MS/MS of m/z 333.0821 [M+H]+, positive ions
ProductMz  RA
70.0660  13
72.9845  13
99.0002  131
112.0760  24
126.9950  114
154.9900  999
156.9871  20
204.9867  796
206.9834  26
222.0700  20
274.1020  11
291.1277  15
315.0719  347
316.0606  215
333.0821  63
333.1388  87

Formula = C14H15ClF2N2O3
Precursor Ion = C14H16ClF2N2O3+
Smiles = O=C1CCC(NC(=O)c2ccc(OC(F)F)c(Cl)c2)CCN1
Instrument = Bruker timsTOF Pro 2
Collision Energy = 20/40/60 eV combined
Ccs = 181.3
